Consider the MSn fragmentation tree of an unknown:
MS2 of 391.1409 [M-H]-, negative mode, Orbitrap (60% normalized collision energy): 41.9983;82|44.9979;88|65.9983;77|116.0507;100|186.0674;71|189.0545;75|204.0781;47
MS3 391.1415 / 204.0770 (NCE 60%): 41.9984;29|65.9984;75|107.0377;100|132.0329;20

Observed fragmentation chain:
C21H19N4O4-, minus C11H9NO2 gives C10H10N3O2-
{"formula": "C21H20N4O4", "smiles": "COc1ccccc1NC(=O)Cc1noc(C2Cc3ccccc3N2C(C)=O)n1"}
